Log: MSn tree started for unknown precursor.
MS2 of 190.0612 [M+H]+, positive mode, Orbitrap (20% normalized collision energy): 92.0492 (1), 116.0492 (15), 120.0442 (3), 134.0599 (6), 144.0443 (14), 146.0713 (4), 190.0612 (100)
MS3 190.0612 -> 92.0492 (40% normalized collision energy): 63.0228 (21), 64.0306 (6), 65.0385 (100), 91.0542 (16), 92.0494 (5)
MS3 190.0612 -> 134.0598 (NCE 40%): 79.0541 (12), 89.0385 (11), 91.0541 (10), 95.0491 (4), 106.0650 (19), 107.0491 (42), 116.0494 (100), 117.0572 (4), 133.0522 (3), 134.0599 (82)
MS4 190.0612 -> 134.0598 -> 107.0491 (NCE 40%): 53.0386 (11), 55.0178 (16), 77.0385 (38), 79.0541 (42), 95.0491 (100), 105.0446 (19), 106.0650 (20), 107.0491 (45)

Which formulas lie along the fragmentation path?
C9H8N3O2+ -(CN2O)-> C8H8NO+ -(CHN)-> C7H7O+
Molecular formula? C9H7N3O2
In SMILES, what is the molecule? O=C(O)c1ccccc1-n1ccnn1
Annotated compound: 2-(1H-1,2,3-TRIAZOL-1-YL)BENZOIC ACID
